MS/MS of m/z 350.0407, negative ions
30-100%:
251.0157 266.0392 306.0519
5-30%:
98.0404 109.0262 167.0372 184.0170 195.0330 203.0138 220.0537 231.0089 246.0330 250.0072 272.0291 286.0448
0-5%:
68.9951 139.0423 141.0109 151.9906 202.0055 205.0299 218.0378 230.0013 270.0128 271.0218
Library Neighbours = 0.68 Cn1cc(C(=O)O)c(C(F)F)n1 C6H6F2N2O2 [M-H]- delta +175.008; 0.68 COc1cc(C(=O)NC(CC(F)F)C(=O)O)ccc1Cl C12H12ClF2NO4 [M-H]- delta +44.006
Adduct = [M-H]-
Formula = C14H13ClF3NO4
Neutral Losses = CO2 (carbon dioxide) to 306.0519
Groups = carboxylic acid; amide; methoxy; benzene ring; pyrrolidine; trifluoromethyl; aryl chloride
Smiles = COc1cc(C(=O)N2CCC(C(=O)O)(C(F)(F)F)C2)ccc1Cl
Instrument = Bruker timsTOF Pro 2
Collision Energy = 20/40/60 eV combined
Ccs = 170.3
